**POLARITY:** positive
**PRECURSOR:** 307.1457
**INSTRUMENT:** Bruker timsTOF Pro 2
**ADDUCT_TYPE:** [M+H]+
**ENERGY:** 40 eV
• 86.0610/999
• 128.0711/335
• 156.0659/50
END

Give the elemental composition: C16H19FN2O3
What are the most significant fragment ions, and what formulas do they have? 156.0659 C7H10NO3+, 128.0711 C6H10NO2+, 86.0610 C4H8NO+
What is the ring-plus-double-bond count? 8
Moieties: amide, benzene ring, morpholine, aryl fluoride
Deduced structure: CC(=O)N1CCOCC1C(=O)Nc1ccc(C2CC2)c(F)c1
